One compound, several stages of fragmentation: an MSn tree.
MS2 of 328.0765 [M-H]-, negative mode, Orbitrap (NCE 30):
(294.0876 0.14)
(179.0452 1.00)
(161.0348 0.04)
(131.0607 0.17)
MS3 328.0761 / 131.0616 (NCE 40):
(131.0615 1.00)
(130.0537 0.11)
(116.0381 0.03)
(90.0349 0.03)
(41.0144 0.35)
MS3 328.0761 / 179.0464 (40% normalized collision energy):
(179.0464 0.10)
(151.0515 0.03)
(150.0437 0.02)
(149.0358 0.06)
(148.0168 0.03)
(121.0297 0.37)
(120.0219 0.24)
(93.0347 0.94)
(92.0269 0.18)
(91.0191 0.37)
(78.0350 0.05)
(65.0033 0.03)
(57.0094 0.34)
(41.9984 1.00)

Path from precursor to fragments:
C16H14N3O3S-, minus C8H7NS gives C8H7N2O3-
1. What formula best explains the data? C16H15N3O3S
2. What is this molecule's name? 2-(1,3-benzodioxol-5-ylcarbonyl)-N-(3-methylphenyl)hydrazinecarbothioamide
3. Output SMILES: Cc1cccc(NC(=S)NNC(=O)c2ccc3c(c2)OCO3)c1
